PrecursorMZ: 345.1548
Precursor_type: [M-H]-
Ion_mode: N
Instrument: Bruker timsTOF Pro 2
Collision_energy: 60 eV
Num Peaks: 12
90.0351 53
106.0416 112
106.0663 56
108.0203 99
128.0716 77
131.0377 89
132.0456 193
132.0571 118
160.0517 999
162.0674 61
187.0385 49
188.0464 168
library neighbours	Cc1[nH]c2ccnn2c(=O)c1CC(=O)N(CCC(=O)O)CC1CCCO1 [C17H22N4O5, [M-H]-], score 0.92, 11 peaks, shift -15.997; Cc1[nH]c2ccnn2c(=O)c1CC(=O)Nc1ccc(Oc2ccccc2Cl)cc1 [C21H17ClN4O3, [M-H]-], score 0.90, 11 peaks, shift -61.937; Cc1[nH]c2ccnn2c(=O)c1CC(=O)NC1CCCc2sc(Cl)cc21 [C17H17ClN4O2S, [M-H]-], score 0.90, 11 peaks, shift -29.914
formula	C17H22N4O4
fragments	188.0464 C9H6N3O2-; 162.0674 C8H8N3O-; 160.0517 C8H6N3O-; 132.0571 C7H6N3-; 132.0456 C8H6NO-; 128.0716 C6H10NO2-; 106.0663 C7H8N-; 106.0416 C5H4N3-
smiles	C1CCCC1(NC(=O)Cc1c(C)[nH]c2ccnn2c1=O)C(=O)OCC
name	ethyl 1-(2-{5-methyl-7-oxo-4H,7H-pyrazolo[1,5-a]pyrimidin-6-yl}acetamido)cyclopentane-1-carboxylate
